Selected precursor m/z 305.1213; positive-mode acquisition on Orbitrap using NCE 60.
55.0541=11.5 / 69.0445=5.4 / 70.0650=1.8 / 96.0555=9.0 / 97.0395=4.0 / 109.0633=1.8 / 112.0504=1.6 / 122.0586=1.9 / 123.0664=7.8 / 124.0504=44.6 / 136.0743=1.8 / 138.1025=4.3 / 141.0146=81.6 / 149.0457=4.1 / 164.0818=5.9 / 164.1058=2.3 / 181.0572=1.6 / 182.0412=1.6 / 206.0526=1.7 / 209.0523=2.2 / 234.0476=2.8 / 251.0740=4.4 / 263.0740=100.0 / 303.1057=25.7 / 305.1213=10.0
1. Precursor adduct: [M+H]+
2. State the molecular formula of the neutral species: C15H14F2N4O
3. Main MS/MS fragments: 263.0740 C12H9F2N4O+, 251.0740 C11H9F2N4O+, 149.0457 C6H5N4O+, 141.0146 C7H3F2O+, 124.0504 C5H6N3O+, 123.0664 C5H7N4+, 96.0555 C4H6N3+, 55.0541 C4H7+
4. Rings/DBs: 10
5. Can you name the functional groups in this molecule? amide, benzene ring, pyrrolidine, pyrimidine, aryl fluoride
6. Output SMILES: n1cc(NC(=O)c2cc(F)cc(F)c2)cnc1N1CCCC1
7. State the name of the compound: 3,5-DIFLUORO-N-[2-(PYRROLIDIN-1-YL)PYRIMIDIN-5-YL]BENZAMIDE
